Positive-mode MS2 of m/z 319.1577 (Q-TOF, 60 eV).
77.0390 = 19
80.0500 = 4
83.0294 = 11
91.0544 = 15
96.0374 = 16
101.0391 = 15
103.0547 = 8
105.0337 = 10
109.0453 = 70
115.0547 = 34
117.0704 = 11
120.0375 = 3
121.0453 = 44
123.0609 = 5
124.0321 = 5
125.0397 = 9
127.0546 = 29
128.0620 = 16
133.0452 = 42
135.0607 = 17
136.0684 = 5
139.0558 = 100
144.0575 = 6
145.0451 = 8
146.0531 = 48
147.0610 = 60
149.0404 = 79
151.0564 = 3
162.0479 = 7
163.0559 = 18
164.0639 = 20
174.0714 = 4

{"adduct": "[M+H]+", "candidate_formulas": "C9H19FN10S (+1.7 ppm), C16H22N4OS (-3.2 ppm), C16H19FN4O2 (+3.8 ppm), C15H23FO6 (+8.0 ppm), C15H27ClN2OS (-8.9 ppm); 36 CHNOPSFCl formulas within 10 ppm", "formula": "C16H19FN4O2", "fragments": "149.0404 C9H6FO+, 147.0610 C10H8F+, 146.0531 C10H7F+, 139.0558 C8H8FO+, 109.0453 C7H6F+", "groups": "amide; methoxy; benzene ring; aryl fluoride", "smiles": "C1(NC(=O)c2cn(CC)nn2)CC(c2ccc(OC)c(F)c2)C1"}
